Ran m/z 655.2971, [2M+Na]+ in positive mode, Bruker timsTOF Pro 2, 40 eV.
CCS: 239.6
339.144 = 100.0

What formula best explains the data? C16H20N4O3
Peak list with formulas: 339.144 C16H20N4NaO3+
